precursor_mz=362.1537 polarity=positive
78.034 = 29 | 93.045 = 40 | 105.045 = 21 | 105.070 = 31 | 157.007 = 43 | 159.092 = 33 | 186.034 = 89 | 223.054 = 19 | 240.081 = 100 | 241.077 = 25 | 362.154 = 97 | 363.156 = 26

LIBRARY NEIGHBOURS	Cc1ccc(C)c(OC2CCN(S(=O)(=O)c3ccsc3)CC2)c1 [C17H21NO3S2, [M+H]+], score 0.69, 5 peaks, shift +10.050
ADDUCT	[M+H]+
NEUTRAL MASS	361.1460
CANDIDATE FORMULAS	C18H23N3O3S (+1.1 ppm), C13H18F3N7O2 (-2.7 ppm), C23H20FNO2 (-3.8 ppm), C9H28N7O2PS2 (-5.3 ppm), C20H24ClNO3 (+5.4 ppm); 76 CHNOPSFCl formulas within 10 ppm
FORMULA	C18H23N3O3S
GROUPS	sulfonamide, benzene ring, pyridine, piperidine
SMILES	NS(=O)(=O)c1cccnc1N1CCC(OCCc2ccccc2)CC1
INSTRUMENT	Bruker timsTOF Pro 2
COLLISION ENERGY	20/40/60 eV combined
CCS	175.8
